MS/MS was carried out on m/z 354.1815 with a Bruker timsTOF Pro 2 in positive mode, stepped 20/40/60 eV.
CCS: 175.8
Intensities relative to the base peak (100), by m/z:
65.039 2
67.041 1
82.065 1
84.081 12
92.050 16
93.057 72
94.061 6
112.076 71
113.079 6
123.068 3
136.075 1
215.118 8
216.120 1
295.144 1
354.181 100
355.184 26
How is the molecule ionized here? [M+H]+
Anyone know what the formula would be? C20H23N3O3
Resolved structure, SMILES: Cc1cc(OCc2cccnc2)ccc1NC(=O)C1CCCC(=O)N1C
